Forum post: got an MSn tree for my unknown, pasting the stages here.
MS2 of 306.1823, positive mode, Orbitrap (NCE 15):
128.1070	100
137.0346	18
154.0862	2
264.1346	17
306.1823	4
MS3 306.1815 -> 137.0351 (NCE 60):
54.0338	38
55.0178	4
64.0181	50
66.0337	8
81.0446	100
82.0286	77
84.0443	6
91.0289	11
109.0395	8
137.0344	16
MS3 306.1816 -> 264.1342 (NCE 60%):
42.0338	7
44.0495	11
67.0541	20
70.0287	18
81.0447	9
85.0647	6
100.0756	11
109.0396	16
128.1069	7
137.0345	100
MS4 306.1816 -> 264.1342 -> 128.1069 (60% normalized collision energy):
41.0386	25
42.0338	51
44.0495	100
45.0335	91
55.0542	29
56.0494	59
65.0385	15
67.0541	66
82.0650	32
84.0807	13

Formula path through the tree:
C16H24N3O3+ -(C10H19NO)-> C6H5N2O2+
C16H24N3O3+ -(C3H6)-> C13H18N3O3+ -(C6H4N2O2)-> C7H14NO+
Q: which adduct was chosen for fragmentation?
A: [M+H]+
Q: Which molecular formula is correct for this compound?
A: C16H23N3O3
Q: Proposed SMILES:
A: CC(C)Oc1ncccc1NC(=O)N1CCOCC2(CC2)C1
